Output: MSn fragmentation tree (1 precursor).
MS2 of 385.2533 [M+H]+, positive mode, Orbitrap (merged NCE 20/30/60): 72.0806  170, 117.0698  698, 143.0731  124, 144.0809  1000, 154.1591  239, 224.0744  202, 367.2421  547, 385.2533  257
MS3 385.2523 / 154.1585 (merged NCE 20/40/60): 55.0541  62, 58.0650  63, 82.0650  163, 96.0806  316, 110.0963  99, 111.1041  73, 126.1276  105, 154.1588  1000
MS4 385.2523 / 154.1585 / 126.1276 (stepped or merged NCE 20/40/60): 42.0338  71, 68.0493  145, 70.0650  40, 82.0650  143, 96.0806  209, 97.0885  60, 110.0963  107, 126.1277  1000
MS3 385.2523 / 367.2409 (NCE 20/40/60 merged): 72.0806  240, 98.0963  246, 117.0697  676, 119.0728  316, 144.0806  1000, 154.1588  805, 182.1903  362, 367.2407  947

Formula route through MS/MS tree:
C20H37N2O3S+, minus C10H17NO3S gives C10H20N+, minus C2H4 gives C8H16N+
C20H37N2O3S+, minus H2O gives C20H35N2O2S+
Formula	C20H36N2O3S
Class	Benzenoids > Benzene and substituted derivatives > Phenylbutylamines
Smiles	O=S(C)(=O)Nc1ccc(C(O)CCCN(CC)CCCCCCC)cc1
Name	Ibutilide
